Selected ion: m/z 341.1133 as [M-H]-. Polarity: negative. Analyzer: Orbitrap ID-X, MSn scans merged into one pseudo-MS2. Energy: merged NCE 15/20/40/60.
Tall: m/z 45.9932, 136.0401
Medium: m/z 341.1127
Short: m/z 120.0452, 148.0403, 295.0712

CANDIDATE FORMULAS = C8H20Cl2N10O (+2.1 ppm), C18H18N2O5 (-2.9 ppm), C9H20F2N8S2 (-4.3 ppm); 38 CHNOPSFCl formulas within 5 ppm
FORMULA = C18H18N2O5
CLASS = Carboxylic acids and derivatives / Amino acids, peptides, and analogues
GROUPS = ester; amide; nitro; benzene ring
SMILES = CCOC(=O)C(Cc1ccc([N+](=O)[O-])cc1)NC(=O)c1ccccc1
